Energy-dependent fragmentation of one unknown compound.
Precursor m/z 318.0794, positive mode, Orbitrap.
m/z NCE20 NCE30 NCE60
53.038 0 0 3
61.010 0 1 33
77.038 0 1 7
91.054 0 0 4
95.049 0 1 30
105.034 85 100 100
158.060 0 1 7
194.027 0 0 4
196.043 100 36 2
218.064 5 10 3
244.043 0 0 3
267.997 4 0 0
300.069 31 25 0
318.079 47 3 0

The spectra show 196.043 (C9H10NO2S+) as the strongest signal at low energy, with 105.034 (C7H5O+) taking its place at high energy.
Selected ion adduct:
[M+H]+
Major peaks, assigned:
300.069 C16H14NO3S+; 196.043 C9H10NO2S+; 105.034 C7H5O+; 61.010 C2H5S+
Best-fit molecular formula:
C16H15NO4S
Give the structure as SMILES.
C1CN2C(=O)C(CC(=O)O)CC(C(=O)c3ccccc3)=C2S1
